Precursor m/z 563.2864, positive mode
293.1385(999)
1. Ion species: [2M+Na]+
2. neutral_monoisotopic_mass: 270.1481
3. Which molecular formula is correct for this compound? C15H18N4O
4. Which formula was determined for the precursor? C30H36N8NaO2+
5. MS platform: Bruker timsTOF Pro 2
6. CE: stepped 20/40/60 eV
7. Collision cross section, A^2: 273.1
